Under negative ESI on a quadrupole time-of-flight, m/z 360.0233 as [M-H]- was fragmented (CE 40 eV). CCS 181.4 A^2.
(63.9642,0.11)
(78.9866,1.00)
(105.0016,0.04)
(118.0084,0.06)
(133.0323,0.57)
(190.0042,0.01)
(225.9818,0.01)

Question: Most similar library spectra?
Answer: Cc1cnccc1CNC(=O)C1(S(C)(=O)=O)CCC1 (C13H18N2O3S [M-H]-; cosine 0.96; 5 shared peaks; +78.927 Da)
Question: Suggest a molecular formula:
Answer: C15H17Cl2NO3S
Question: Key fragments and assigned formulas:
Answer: 133.0323 C5H9O2S-; 78.9866 CH3O2S-; 63.9642 O2S-
Question: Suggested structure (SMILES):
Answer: CS(=O)(=O)C1(C(=O)NC2CC2c2ccc(Cl)cc2Cl)CCC1
